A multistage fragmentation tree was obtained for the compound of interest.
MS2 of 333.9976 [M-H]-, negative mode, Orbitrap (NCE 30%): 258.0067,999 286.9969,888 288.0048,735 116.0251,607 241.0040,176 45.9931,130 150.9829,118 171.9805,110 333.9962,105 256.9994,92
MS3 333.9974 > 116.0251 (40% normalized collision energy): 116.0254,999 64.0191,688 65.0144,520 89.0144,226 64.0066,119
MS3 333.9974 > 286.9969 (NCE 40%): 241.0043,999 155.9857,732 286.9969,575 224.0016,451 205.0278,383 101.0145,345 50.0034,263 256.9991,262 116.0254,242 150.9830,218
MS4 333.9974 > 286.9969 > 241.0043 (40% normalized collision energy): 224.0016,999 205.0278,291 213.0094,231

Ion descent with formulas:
C12H5ClN5O5- -(C6H3ClN2O5)-> C6H2N3-
C12H5ClN5O5- -(HNO2)-> C12H4ClN4O3- -(NO2)-> C12H4ClN3O-
- What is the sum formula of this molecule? C12H6ClN5O5
- Structure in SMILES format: O=[N+]([O-])c1cc(Nc2ccc3nonc3c2[N+](=O)[O-])ccc1Cl
- What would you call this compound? HIF-2alpha-IN-3
